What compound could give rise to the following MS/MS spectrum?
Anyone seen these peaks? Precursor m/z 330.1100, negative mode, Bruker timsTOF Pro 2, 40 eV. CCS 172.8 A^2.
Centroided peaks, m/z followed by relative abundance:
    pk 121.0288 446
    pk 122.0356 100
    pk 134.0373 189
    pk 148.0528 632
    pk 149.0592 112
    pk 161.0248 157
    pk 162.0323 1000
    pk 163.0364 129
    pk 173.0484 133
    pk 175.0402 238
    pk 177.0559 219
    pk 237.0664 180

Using [M-H]-, the arithmetic 330.1100 + 1.0073 gives 331.1173 Da for M.
Q: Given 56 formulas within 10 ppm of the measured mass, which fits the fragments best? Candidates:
C16H17N3O5 +1.4 ppm, 100%
C13H18FN3O6 -2.1 ppm, 100%
C10H18N7O4P +4.5 ppm, 100%
Tied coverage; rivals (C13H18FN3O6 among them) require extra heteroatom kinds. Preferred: C16H17N3O5, +1.4 ppm, RDBE 10.
Which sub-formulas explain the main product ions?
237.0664 C14H9N2O2-, loss of C2H7NO3
177.0559 C10H9O3-, loss of C6H7N3O2
175.0402 C10H7O3-, loss of C6H9N3O2
173.0484 C10H7NO2-, loss of C6H9N2O3
162.0323 C7H4N3O2-, loss of C9H12O3
148.0528 C7H6N3O-, loss of C9H10O4
134.0373 C6H4N3O-, loss of C10H12O4
121.0288 C7H5O2-, loss of C9H11N3O3
Substructure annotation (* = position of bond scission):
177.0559 *Oc1ccc2c(c1)CC(C(*)=O)CO2
175.0402 *Oc1ccc2c(c1)CC(C(*)=O)CO2
173.0484 *NC(=O)C1COc2ccc(*)cc2C1
121.0288 *Oc1ccc(OC)cc1*
Record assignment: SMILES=COc1ccc2c(c1)CC(C(=O)Nc1cnn(CC(=O)O)c1)CO2; formula=C16H17N3O5
